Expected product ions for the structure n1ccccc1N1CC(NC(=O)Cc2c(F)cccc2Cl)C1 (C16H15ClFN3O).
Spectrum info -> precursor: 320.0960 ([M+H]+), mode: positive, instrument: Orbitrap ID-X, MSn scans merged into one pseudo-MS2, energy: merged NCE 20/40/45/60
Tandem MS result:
High, > 30 %: 133.0760, 320.0962. Mid, 5–30 %: 107.0603, 96.0443, 78.0337, 143.0059, 51.0229, 132.0682. Low, ≤ 5 %: 89.0385, 95.0603, 134.0601, 107.0291, 118.0525, 150.1025, 116.0494, 67.0416, 131.0604, 151.0866, 106.0651, 56.0494.
